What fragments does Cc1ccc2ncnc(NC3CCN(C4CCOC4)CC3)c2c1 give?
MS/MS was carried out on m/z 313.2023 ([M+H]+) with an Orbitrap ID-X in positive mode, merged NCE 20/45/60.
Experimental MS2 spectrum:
44.0494, 0.04
55.0541, 0.07
69.0332, 0.04
70.0649, 0.14
71.0489, 0.07
82.0649, 0.11
83.0727, 0.57
84.0805, 0.15
96.0805, 0.13
110.0962, 0.04
111.1040, 0.05
126.0911, 0.13
152.1068, 0.26
154.1224, 1.00
160.0868, 0.09
313.2022, 0.91
